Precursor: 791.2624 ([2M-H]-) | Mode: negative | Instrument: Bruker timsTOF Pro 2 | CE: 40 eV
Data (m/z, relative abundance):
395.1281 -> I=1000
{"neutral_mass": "396.1355", "formula": "C18H24N2O6S", "fragments": "395.1281 C18H23N2O6S-"}
